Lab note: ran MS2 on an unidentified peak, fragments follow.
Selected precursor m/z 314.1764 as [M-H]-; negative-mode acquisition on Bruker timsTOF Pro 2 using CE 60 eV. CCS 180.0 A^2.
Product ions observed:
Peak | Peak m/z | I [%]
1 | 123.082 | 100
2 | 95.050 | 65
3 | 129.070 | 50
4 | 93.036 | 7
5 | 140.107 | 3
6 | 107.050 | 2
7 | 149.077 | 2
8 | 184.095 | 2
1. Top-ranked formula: C19H25NO3
2. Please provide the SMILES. C(C(=O)NC1CCc2ccc(C)cc21)C1CCC(C(=O)O)CC1
